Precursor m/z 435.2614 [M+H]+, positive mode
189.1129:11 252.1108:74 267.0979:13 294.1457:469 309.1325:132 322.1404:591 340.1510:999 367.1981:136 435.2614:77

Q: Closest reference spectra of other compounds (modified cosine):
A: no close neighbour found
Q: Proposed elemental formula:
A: C23H30N8O
Q: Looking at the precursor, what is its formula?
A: C23H31N8O+
Q: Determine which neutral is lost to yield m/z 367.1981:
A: C5H8
Q: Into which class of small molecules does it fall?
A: Piperazines
Q: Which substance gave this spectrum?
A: Ribociclib
Q: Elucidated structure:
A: CN(C)C(=O)c1cc2cnc(Nc3ccc(N4CCNCC4)cn3)nc2n1C1CCCC1
Q: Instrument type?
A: Orbitrap ID-X
Q: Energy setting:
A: 45% (normalized)
